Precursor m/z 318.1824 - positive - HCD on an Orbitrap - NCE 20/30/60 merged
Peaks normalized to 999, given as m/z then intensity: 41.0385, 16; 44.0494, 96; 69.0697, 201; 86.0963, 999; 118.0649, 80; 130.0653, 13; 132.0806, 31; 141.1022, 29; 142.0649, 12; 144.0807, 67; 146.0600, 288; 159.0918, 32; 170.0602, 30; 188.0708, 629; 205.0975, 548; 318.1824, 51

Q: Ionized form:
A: [M+H]+
Q: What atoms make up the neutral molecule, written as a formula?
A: C17H23N3O3
Q: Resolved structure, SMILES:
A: CCC(C)C(N)C(=O)NC(Cc1c[nH]c2ccccc12)C(=O)O
Q: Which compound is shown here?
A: isoleucyltryptophan
